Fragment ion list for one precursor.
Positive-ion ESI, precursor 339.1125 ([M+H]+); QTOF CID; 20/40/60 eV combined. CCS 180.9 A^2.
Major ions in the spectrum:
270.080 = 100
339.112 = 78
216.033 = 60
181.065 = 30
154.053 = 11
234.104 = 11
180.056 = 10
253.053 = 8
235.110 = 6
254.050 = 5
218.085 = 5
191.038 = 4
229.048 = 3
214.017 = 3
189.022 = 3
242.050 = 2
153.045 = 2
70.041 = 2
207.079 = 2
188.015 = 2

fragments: 270.080 C15H13ClN3+, 234.104 C15H12N3+, 216.033 C11H7ClN3+, 180.056 C11H6N3+, 154.053 C10H6N2+
formula: C17H15ClN6
rdbe: 13
smiles: N#Cc1cnc2ccc(Cl)cc2c1N1CCC(n2cncn2)CC1
